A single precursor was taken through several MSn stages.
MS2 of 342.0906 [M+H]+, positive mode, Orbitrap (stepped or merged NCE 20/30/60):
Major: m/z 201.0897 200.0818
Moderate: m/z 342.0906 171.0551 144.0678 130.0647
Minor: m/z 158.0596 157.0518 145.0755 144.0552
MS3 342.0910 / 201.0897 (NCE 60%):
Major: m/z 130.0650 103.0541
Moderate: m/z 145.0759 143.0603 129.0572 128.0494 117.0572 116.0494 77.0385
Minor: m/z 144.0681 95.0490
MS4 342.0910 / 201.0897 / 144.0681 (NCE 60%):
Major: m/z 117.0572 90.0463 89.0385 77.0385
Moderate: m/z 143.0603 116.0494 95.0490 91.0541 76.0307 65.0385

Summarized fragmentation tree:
C17H16N3O3S+, minus C6H5O2S gives C11H11N3O+, minus C2H3NO gives C9H8N2+
1. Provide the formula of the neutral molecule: C17H15N3O3S
2. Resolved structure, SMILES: Cn1nc(-c2ccccc2NS(=O)(=O)c2ccccc2)ccc1=O
